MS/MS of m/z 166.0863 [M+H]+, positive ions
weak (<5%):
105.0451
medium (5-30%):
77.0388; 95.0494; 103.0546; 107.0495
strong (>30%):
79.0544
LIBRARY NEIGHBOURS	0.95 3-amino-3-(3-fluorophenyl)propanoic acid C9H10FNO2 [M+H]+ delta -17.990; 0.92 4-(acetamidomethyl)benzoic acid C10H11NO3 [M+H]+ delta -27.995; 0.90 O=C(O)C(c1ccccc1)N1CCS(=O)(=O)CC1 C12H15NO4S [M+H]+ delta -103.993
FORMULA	C9H11NO2
SMILES	NC(CC(=O)O)c1ccccc1
NAME	(s)-3-amino-3-phenylpropionic acid
INSTRUMENT	Orbitrap ID-X
COLLISION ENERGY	60% (normalized)
